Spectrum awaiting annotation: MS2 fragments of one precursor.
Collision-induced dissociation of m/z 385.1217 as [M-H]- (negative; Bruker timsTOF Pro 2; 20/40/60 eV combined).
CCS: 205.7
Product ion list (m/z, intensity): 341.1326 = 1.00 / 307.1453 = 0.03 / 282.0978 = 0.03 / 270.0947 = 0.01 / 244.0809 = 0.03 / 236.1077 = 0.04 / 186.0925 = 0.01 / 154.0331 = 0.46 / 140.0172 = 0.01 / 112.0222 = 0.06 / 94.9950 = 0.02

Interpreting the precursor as [M-H]- gives M = 385.1217 + 1.0073, i.e. 386.1290 Da.
Taking C20H22N2O4S from the 145 candidates at 10 ppm (-2.7 ppm error, RDBE 11).
Can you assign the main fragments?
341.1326 C19H21N2O2S-, loss of carbon dioxide (CO2)
154.0331 C7H8NOS-, loss of C13H13NO3
112.0222 C5H6NS-, loss of C15H15NO4
Here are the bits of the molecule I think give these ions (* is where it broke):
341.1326 *C1(c2ccccc2)CCN(C(=O)c2ccc(CNC(C)=O)s2)CC1
154.0331 *c1ccc(CNC(C)=O)s1
112.0222 *NCc1ccc(*)s1
Conclusion: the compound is CC(=O)NCc1ccc(C(=O)N2CCC(C(=O)O)(c3ccccc3)CC2)s1, formula C20H22N2O4S.
